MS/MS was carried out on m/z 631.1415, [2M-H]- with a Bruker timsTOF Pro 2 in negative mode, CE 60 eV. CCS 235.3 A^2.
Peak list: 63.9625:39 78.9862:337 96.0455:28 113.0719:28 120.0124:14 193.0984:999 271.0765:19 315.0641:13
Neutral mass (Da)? 316.0729
For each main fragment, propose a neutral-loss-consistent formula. 193.0984 C10H13N2O2-, 78.9862 CH3O2S-, 63.9625 O2S-
Fragment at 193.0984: C10H13N2O2-
Candidate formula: C12H16N2O6S
RDB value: 6
SMILES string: CS(=O)(=O)N1CCCC1C(=O)NCc1ccc(C(=O)O)o1
State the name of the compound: 5-{[(1-methanesulfonylpyrrolidin-2-yl)formamido]methyl}furan-2-carboxylic acid
